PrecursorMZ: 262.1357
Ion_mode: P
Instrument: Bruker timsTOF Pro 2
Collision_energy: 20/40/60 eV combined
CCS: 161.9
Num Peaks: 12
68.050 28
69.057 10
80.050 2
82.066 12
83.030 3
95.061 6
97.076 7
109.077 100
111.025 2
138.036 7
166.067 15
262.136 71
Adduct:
[M+H]+
Neutral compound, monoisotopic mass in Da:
261.1277
Precursor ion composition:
C14H17FN3O+
Assigned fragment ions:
166.067 C9H9FNO+; 138.036 C7H5FNO+; 109.077 C6H9N2+; 97.076 C5H9N2+; 95.061 C5H7N2+
Label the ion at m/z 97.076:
C5H9N2+
The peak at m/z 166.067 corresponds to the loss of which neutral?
C5H8N2
Neutral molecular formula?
C14H16FN3O
Index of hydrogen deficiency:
8
Structural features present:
aniline nitrogen; benzene ring; pyrazole; aryl fluoride
Enter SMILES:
Cc1nn(C)cc1CN1CCOc2cc(F)ccc21
